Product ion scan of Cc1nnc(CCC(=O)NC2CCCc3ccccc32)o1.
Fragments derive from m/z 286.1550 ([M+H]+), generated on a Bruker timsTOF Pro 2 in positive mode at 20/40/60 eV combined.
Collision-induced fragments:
- Low abundance, ≤ 5 %: 115.055 [C9H7+]
- Less abundant, 5–30 %: 116.063 [C9H8+] 129.071 [C10H9+] 139.051 [C6H7N2O2+] 156.077 [C6H10N3O2+]
- Abundant, > 30 %: 91.055 [C7H7+] 131.086 [C10H11+]
